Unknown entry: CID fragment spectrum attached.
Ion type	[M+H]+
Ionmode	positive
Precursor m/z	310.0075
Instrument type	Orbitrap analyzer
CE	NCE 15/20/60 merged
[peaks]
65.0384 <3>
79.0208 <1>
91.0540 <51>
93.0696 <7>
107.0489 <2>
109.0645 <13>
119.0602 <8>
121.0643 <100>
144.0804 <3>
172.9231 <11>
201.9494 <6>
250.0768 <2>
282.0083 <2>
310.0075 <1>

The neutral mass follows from [M+H]+ as 310.0075 - 1.0073 = 309.0002 Da.
The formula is C13H12BrNO3 (+0.5 ppm, RDBE 8).
So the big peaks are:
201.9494 C6H5BrNO2+, loss of C7H8O
172.9231 C5H2BrO2+, loss of C8H11NO
121.0643 C8H9O+, loss of C5H4BrNO2
109.0645 C7H9O+, loss of C6H4BrNO2
93.0696 C7H9+, loss of C6H4BrNO3
91.0540 C7H7+, loss of C6H6BrNO3; benzyl/tropylium
Spectrum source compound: COc1ccccc1CNC(=O)c1ccc(Br)o1, C13H12BrNO3.
